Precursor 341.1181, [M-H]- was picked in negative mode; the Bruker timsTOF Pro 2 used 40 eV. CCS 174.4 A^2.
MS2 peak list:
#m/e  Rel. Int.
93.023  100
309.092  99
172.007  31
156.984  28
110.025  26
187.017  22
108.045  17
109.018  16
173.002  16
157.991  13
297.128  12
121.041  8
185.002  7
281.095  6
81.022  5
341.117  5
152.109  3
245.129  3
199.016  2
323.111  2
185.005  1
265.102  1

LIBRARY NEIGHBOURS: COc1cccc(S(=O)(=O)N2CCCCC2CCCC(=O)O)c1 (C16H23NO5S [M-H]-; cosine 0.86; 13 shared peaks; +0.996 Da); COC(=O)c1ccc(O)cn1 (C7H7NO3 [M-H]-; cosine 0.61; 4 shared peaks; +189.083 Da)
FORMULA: C15H22N2O5S
FRAGMENTS: 309.092 C14H17N2O4S-; 172.007 C6H6NO3S-; 93.023 C5H3NO-
SMILES: c1c(OC)cncc1S(=O)(=O)N1CCCCC1CCCC(=O)O
